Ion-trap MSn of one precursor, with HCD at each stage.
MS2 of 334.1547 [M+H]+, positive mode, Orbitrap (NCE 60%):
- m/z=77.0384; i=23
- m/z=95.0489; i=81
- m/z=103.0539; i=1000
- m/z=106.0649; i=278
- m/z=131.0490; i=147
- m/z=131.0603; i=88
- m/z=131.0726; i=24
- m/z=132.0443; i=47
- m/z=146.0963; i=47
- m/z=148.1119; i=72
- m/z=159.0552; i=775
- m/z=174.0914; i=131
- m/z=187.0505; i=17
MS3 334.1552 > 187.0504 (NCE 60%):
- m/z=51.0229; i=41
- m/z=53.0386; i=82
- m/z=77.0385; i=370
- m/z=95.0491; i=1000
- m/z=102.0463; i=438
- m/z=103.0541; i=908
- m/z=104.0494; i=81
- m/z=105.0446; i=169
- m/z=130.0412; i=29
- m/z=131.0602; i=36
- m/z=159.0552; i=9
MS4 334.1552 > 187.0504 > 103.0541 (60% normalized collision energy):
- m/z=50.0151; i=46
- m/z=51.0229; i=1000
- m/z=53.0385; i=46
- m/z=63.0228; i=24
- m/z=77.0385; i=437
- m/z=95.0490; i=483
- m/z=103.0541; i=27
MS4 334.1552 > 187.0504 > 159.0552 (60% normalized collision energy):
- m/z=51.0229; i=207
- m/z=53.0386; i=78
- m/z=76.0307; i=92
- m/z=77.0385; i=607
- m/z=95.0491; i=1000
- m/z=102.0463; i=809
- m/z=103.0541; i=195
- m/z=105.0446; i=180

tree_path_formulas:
C20H20N3O2+ -(C10H13N)-> C10H7N2O2+ -(C2N2O2)-> C8H7+
C20H20N3O2+ -(C10H13N)-> C10H7N2O2+ -(CO)-> C9H7N2O+
Question: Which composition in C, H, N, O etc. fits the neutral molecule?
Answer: C20H19N3O2
Question: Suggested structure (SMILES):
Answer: CC1Cc2ccccc2N(C(=O)Cc2n[nH]c(=O)c3ccccc23)C1
